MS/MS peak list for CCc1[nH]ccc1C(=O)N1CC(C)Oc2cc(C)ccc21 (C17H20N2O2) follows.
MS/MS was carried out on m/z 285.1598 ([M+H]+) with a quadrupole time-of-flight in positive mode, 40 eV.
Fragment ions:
over 30%: 122.061
5 to 30%: 94.066 / 162.092 / 164.108 / 134.061 / 107.037
up to 5%: 149.085 / 79.042 / 120.082 / 147.068 / 134.097 / 107.050
